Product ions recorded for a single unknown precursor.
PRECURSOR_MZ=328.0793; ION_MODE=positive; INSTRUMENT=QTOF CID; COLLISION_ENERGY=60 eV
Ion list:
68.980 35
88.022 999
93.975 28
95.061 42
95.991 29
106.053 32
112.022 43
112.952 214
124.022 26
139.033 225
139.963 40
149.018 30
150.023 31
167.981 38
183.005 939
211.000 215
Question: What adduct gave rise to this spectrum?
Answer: [M+H]+
Question: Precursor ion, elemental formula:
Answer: C13H18N3O3S2+
Question: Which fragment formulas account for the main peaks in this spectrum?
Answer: 211.000 C8H7N2OS2+; 183.005 C7H7N2S2+; 139.963 C5H2NS2+
Question: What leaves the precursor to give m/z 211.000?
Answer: C5H11NO2
Question: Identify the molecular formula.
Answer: C13H17N3O3S2
Question: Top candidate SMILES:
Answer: CN(C)c1nc2sc(C(=O)NCC3COCCO3)cc2s1
